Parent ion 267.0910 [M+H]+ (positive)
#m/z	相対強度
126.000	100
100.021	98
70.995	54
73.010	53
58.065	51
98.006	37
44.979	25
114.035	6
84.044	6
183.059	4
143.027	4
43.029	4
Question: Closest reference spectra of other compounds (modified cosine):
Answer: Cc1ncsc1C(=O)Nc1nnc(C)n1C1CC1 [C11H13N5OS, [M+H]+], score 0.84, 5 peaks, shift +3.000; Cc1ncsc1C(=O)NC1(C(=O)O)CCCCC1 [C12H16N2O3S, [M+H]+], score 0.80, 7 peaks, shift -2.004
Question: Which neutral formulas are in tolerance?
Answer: C11H14N4O2S (-0.1 ppm), C11H20ClO3P (-0.5 ppm), C9H16FN2O4P (+2.1 ppm), C8H12F2N4O4 (+4.0 ppm); 13 CHNOPSFCl formulas within 5 ppm
Question: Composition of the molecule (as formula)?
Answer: C11H14N4O2S
Question: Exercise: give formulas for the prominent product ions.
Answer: 126.000 C5H4NOS+; 100.021 C4H6NS+; 58.065 C3H8N+
Question: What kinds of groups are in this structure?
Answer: amide, thiazole
Question: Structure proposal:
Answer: Cc1nc(C(C)(C)NC(=O)c2scnc2C)no1
Question: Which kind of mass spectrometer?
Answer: Orbitrap ID-X
Question: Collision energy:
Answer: NCE 60%
